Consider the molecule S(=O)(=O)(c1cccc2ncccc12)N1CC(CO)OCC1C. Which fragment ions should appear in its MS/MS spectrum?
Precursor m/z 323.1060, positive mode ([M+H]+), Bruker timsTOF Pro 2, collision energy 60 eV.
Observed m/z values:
{"ms2": {"77.038": [4, "C6H5+"],"102.047": 12,"128.050": [8, "C9H6N+"],"129.058": [100, "C9H7N+"],"146.060": 4}}
CCS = 172.8
